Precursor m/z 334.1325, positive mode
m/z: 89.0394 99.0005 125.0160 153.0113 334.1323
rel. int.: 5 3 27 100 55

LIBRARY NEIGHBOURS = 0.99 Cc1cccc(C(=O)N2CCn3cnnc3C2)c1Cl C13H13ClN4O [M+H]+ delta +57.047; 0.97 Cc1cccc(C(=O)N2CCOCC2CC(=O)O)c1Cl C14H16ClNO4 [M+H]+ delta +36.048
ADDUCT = [M+H]+
NEUTRAL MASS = 333.1244
CANDIDATE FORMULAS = C9H22Cl2FN7O (+1.6 ppm), C17H20ClN3O2 (+2.5 ppm), C12H26ClFNO4P (-5.9 ppm), C10H25ClN3O5P (+9.6 ppm); 59 CHNOPSFCl formulas within 10 ppm
FORMULA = C17H20ClN3O2
SMILES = C(=O)(c1ccc(C)cc1Cl)N1CC(CO)C(c2cnn(C)c2)C1
INSTRUMENT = Bruker timsTOF Pro 2
COLLISION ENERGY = stepped 20/40/60 eV
CCS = 179.5
